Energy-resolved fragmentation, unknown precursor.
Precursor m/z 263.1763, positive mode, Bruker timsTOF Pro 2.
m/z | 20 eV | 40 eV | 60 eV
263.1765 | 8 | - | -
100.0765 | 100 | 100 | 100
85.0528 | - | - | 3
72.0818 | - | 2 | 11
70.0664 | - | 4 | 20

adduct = [M+H]+
fragments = 100.0765 C5H10NO+; 72.0818 C4H10N+; 70.0664 C4H8N+
formula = C15H22N2O2
smiles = CC(C)c1ccc(NC(=O)C2COCCN2C)cc1
name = 4-methyl-N-[4-(propan-2-yl)phenyl]morpholine-3-carboxamide
